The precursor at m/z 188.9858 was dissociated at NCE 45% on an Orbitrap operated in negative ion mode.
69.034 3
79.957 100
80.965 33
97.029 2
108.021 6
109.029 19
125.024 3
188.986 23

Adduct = [M-H]-
Candidate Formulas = C8H3N2O2P (-0.7 ppm), C4H8F2O2S2 (-1.6 ppm), C9H3ClN2O (-1.7 ppm), C6H6O5S (-2.7 ppm), C7H7FOS2 (+4.4 ppm)
Formula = C6H6O5S
Fragments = 109.029 C6H5O2-; 108.021 C6H4O2-; 80.965 HO3S-; 79.957 O3S-
Neutral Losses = O3S (sulfur trioxide) to 109.029
Diagnostic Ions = 79.957 = SO3 radical anion
Class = Benzenoids > Benzene and substituted derivatives > Benzenesulfonic acids and derivatives
Groups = phenol; sulfonic acid; benzene ring
Name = 2,5-Dihydroxybenzenesulfonic Acid
Smiles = O=S(=O)(O)c1cc(O)ccc1O
